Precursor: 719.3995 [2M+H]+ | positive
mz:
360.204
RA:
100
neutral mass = 359.1957
formula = C18H25N5O3
fragments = 360.204 C18H26N5O3+
rdbe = 9
instrument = Bruker timsTOF Pro 2
collision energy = 20 eV
ccs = 253.0
